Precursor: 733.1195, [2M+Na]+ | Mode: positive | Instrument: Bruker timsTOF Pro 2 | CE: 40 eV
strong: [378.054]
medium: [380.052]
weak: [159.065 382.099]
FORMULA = C16H18ClNO4S
SMILES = CCOc1ccccc1NS(=O)(=O)c1cc(Cl)ccc1OCC
